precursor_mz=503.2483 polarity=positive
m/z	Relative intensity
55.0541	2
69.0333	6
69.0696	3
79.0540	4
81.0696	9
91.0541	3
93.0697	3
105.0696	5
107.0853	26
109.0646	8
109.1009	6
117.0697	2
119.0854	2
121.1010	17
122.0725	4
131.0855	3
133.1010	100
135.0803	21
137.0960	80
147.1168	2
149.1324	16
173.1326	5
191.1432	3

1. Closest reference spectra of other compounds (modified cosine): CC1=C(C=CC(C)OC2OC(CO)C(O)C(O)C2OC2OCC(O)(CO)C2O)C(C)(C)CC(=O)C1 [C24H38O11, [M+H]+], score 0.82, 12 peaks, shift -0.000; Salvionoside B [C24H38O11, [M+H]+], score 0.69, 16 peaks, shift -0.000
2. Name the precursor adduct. [M+H]+
3. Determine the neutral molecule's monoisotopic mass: 502.2414
4. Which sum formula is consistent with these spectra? C24H38O11
5. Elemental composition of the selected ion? C24H39O11+
6. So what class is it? Fatty Acyls / Fatty acyl glycosides
7. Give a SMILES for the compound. CC1=CC(=O)CC(C)(C)C1C=CC(C)OC1OC(COC2OCC(O)C(O)C2O)C(O)C(O)C1O
8. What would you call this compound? Eriojaposide A
9. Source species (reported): Eriobotrya japonica
10. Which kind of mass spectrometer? Orbitrap ID-X
11. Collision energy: NCE 60%
